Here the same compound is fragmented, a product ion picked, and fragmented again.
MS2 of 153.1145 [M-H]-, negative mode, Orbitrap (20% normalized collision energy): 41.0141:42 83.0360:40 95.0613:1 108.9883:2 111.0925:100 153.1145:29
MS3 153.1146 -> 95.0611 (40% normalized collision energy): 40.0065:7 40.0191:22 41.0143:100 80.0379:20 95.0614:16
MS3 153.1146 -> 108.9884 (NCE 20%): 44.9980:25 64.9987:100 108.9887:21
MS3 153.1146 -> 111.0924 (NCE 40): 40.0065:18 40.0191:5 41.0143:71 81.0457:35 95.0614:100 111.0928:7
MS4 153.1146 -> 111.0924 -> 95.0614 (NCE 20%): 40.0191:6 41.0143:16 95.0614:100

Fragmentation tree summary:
C7H13N4- -(C2H6N2)-> C5H7N2-
C7H13N4- -(CH2N2)-> C6H11N2- -(CH4)-> C5H7N2-
Which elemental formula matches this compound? C7H14N4. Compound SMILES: CCC(C)(C)N=C(N)NC#N. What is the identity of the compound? Guancydine.
